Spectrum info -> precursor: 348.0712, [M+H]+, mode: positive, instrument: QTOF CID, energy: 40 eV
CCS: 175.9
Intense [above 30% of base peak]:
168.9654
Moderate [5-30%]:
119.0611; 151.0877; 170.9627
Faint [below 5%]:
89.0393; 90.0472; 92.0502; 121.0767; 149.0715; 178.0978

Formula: C16H18BrN3O
Smiles: COCc1ncc2c(n1)CCN(Cc1ccccc1Br)C2
